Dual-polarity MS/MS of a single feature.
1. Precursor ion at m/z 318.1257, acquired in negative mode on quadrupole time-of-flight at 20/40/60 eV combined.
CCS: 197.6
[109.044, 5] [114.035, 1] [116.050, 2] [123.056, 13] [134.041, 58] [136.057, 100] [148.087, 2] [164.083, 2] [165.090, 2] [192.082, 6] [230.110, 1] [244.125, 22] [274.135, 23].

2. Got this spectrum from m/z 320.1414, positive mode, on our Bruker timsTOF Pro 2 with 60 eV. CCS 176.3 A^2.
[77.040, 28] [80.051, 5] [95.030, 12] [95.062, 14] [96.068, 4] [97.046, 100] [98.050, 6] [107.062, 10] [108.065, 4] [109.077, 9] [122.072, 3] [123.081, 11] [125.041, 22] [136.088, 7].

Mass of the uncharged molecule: 319.1330 from 318.1257 as [M-H]-; 319.1341 from 320.1414 as [M+H]+.
- Formula: C16H18FN3O3
- Base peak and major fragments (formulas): from the [M-H]- precursor, 274.135 C15H17FN3O-; 244.125 C14H15FN3-; 136.057 C8H7FN-; 134.041 C8H5FN-; 123.056 C6H7N2O-
- Proposed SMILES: O=C(O)C(c1ccc(F)cc1)N1CCOC(c2cnn(C)c2)C1
